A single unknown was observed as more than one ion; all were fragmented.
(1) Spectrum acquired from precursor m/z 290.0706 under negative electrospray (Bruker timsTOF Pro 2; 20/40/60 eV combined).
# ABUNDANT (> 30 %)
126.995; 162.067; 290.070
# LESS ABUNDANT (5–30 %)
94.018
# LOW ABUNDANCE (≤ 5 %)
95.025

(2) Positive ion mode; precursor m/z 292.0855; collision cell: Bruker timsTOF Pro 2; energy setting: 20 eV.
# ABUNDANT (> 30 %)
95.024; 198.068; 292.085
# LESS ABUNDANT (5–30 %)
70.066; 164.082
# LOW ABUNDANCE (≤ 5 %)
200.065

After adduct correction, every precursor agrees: 291.0779 from 290.0706 as [M-H]-, 291.0782 from 292.0855 as [M+H]+.
1. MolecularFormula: C14H14ClN3O2
2. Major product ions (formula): from the [M-H]- precursor, 162.067 C8H8N3O-, 126.995 C6H4ClO-
3. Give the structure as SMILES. O=C(c1cn[nH]c1)N1CCC(Oc2cccc(Cl)c2)C1
